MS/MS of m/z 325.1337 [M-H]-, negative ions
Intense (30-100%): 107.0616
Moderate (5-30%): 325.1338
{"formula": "C14H22N4O3S", "smiles": "Cc1cnccc1NC(=O)NCC1CCN(S(C)(=O)=O)CC1", "name": "1-[(1-methanesulfonylpiperidin-4-yl)methyl]-3-(3-methylpyridin-4-yl)urea", "instrument": "Bruker timsTOF Pro 2", "collision_energy": "stepped 20/40/60 eV", "ccs": "188.2"}
